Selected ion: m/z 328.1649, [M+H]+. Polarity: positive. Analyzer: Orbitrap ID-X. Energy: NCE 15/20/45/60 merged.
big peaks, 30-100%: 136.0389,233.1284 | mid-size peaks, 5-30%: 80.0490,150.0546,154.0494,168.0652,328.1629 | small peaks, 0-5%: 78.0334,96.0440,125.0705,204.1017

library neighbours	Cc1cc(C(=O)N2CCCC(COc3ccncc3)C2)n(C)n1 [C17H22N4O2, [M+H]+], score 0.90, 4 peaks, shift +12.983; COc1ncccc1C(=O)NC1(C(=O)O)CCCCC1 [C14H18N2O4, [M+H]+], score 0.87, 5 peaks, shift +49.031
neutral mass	327.1583
candidate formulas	C14H25F3NO2P (+0.4 ppm), C13H22ClN7O (+0.6 ppm), C18H21N3O3 (-2.0 ppm), C11H18FN9O2 (+2.7 ppm); 18 CHNOPSFCl formulas within 5 ppm
formula	C18H21N3O3
smiles	COc1ncccc1C(=O)N1CCCC(COc2ccncc2)C1
